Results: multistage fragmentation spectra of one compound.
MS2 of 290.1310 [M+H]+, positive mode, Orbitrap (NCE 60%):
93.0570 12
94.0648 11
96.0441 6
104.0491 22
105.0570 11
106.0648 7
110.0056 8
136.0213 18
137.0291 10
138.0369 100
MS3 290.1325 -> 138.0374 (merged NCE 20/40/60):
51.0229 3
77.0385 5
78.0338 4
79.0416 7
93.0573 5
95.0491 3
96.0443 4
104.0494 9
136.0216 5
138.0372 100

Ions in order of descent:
C15H20N3OS+ -(C8H12N2O)-> C7H8NS+
FORMULA	C15H19N3OS
SMILES	CCSc1cccnc1C(=O)N1CCC(C)(C#N)CC1
